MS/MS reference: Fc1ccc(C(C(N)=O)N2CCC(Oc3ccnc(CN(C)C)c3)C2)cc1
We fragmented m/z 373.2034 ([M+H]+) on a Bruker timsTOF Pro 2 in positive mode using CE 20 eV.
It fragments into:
+++ [30-100%]	153.1030; 221.1092; 373.2036
++ [5-30%]	152.0511
+ [0-5%]	124.0563; 176.0875
Collision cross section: 185.0
